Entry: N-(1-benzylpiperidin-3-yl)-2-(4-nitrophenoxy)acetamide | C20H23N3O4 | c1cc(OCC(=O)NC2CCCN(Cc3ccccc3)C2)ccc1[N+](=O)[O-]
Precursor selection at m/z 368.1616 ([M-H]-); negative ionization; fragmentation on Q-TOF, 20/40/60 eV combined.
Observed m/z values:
abundant (>30%) | 138.0198 [C6H4NO3-]
less abundant (5-30%) | 108.0228 310.1574 [C18H20N3O2-]
CCS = 191.9
